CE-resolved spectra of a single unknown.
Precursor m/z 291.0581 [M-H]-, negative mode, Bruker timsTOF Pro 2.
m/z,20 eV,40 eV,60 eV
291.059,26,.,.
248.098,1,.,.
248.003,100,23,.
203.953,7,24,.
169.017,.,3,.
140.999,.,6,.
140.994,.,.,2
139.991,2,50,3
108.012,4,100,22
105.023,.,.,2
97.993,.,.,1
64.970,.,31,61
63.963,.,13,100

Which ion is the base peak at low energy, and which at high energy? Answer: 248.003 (C8H9ClN2O3S-) and 63.963 (O2S-), respectively.
- Exercise: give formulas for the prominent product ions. 248.003 C8H9ClN2O3S-, 203.953 C6H3ClNO3S-, 139.991 C6H3ClNO-, 108.012 C2H6NO2S-, 64.970 HO2S-, 63.963 O2S-
- Neutral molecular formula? C11H17ClN2O3S
- Which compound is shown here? [(3-chloro-4-propoxyphenyl)sulfamoyl]dimethylamine
- Annotation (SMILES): CCCOc1ccc(NS(=O)(=O)N(C)C)cc1Cl
